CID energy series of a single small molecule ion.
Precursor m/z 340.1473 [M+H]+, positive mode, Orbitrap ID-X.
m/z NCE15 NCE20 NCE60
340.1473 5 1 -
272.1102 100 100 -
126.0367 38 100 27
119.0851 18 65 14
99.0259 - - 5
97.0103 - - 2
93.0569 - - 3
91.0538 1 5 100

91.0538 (C7H7+) becomes the base peak at high energy, while 272.1102 (C16H18NOS+) holds that role at low energy.
1. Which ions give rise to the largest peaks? 272.1102 C16H18NOS+, 126.0367 C6H8NS+, 119.0851 C9H11+, 91.0538 C7H7+
2. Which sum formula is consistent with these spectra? C19H21N3OS
3. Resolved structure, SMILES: c1ccc(C(CC)C(=O)NCC(c2ccsc2)n2cccn2)cc1
